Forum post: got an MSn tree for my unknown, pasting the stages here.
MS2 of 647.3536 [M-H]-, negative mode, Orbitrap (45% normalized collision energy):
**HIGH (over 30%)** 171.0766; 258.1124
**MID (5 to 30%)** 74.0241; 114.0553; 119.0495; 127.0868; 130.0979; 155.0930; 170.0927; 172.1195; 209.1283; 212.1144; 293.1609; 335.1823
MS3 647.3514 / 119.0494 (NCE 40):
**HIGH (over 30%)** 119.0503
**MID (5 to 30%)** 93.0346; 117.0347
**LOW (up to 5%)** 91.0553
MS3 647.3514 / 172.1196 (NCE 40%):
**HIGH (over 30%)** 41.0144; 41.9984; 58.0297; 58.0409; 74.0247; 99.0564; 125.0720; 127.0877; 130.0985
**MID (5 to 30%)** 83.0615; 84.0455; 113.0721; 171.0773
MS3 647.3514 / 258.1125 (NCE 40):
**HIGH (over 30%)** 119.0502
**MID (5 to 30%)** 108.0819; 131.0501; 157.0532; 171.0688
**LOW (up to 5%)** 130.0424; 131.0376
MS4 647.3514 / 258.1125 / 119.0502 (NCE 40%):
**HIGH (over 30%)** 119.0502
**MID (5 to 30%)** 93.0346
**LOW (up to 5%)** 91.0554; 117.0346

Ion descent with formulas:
C30H47N8O8-, minus C22H40N8O7 gives C8H7O-
C30H47N8O8-, minus C24H33N3O7 gives C6H14N5O-
C30H47N8O8-, minus C15H31N7O5 gives C15H16NO3-, minus C7H9NO2 gives C8H7O-
formula: C30H48N8O8
name: proctolin
smiles: C(CC(C)C)(NC(=O)C(Cc1ccc(O)cc1)NC(=O)C(N)CCCN=C(N)N)C(=O)N1CCCC1C(=O)NC(C(=O)O)C(C)O
